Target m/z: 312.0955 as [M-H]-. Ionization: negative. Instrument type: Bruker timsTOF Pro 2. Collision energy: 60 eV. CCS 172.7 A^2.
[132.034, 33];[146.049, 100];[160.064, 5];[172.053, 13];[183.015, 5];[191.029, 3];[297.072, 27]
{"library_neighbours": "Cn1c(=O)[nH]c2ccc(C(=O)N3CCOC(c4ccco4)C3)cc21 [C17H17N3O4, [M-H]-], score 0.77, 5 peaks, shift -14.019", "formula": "C14H14F3N3O2", "precursor_ion": "C14H13F3N3O2-", "fragments": "297.072 C13H10F3N3O2-, 146.049 C8H6N2O-", "smiles": "Cn1c(=O)[nH]c2ccc(C(=O)N3CCC(C(F)(F)F)C3)cc21", "name": "1-methyl-6-[3-(trifluoromethyl)pyrrolidine-1-carbonyl]-2,3-dihydro-1H-1,3-benzodiazol-2-one"}
